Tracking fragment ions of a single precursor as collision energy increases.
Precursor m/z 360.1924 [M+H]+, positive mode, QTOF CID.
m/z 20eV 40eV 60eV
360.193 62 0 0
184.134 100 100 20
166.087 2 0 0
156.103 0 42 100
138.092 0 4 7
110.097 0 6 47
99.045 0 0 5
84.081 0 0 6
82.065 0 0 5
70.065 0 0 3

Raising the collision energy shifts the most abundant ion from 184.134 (C10H18NO2+) to 156.103 (C8H14NO2+).
{"fragments": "184.134 C10H18NO2+; 156.103 C8H14NO2+; 110.097 C7H12N+", "formula": "C19H25N3O4", "smiles": "CCOC(=O)C1CCCN(C(C)C(=O)N2CC(=O)Nc3ccccc32)C1"}
